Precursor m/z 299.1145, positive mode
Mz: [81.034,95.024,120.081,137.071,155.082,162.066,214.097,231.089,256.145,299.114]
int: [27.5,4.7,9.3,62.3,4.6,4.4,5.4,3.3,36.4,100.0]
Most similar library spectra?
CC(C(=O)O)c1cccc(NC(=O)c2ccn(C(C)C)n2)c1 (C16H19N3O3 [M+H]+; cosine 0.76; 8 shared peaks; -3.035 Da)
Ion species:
[M+H]+
Enter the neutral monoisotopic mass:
298.1066
Candidate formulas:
C12H15FN4O4 (-1.7 ppm), C15H14N4O3 (+2.1 ppm), C9H15N8O2P (+5.6 ppm), C12H18N4O3S (-9.2 ppm); 36 CHNOPSFCl formulas within 10 ppm
Give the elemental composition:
C15H14N4O3
Double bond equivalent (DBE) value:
11
Connectivity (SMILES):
C(Oc1ccccc1-c1nnc[nH]1)C(=O)NCc1ccco1
Instrument:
Bruker timsTOF Pro 2
Energy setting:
20 eV
CCS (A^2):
173.8
